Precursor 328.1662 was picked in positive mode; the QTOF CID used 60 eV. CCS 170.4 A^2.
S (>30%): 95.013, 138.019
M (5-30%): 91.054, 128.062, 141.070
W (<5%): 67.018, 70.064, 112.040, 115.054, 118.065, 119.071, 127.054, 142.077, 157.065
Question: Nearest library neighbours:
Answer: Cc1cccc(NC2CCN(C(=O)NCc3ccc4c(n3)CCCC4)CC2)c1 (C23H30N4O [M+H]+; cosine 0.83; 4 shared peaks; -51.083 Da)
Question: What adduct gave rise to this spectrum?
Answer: [M+H]+
Question: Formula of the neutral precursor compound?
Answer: C18H21N3O3
Question: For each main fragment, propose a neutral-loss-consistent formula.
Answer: 138.019 C6H4NO3+, 128.062 C10H8+, 95.013 C5H3O2+
Question: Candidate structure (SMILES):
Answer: NC(=O)c1ccc(C(=O)NCc2ccc(CN3CCCC3)cc2)o1
